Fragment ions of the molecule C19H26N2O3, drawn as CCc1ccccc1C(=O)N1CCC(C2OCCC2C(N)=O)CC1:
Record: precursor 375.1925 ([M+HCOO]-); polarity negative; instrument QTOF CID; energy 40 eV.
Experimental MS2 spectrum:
strong (>30%): 148.0752 [C9H10NO-]
medium (5-30%): 192.1339 80.0484
Ion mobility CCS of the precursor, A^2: 195.1
